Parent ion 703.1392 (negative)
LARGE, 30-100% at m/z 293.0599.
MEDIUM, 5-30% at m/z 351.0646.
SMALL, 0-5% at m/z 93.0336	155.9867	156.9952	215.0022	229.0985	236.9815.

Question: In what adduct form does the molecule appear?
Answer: [2M-H]-
Question: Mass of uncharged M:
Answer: 352.0729
Question: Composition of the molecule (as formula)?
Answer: C15H16N2O6S
Question: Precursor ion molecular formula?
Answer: C30H31N4O12S2-
Question: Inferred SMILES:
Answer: Cc1noc(C2CC2)c1NS(=O)(=O)c1ccc(OCC(=O)O)cc1
Question: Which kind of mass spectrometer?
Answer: Bruker timsTOF Pro 2
Question: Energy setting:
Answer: 40 eV
Question: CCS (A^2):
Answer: 237.7
